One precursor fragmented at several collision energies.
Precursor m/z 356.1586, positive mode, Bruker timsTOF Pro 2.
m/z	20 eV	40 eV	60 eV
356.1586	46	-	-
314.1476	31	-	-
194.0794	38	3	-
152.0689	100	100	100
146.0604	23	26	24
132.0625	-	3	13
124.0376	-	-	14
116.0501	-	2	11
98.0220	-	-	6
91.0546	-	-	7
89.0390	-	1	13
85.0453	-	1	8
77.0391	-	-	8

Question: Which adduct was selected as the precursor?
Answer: [M+H]+
Question: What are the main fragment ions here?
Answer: 314.1476 C15H19F3N3O+, 194.0794 C8H11F3NO+, 152.0689 C6H9F3N+, 146.0604 C9H8NO+, 132.0625 C6H8F2N+, 124.0376 C4H5F3N+, 116.0501 C5H7FNO+, 89.0390 C7H5+
Question: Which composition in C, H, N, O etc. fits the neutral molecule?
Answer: C17H20F3N3O2
Question: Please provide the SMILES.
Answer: COc1cc(CNC2CCC(C(F)(F)F)N(C(C)=O)C2)ccc1C#N
